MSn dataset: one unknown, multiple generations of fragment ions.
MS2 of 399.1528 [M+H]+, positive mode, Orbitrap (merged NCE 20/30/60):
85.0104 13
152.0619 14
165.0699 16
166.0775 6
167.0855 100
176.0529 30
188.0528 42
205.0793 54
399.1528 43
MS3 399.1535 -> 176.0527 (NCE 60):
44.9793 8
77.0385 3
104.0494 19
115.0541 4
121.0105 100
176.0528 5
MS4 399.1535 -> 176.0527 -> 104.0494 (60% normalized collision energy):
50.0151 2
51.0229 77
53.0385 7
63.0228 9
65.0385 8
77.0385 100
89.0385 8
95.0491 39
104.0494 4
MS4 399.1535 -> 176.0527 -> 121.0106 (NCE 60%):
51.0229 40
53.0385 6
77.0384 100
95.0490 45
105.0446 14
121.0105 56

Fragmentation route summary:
C25H23N2OS+ -(C15H13NO)-> C10H10NS+ -(C3H4S)-> C7H6N+
C25H23N2OS+ -(C15H13NO)-> C10H10NS+ -(C3H5N)-> C7H5S+
{"formula": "C25H22N2OS", "name": "2,2-diphenyl-N-[2-(2-phenyl-1,3-thiazol-4-yl)ethyl]acetamide", "smiles": "O=C(NCCc1csc(-c2ccccc2)n1)C(c1ccccc1)c1ccccc1"}
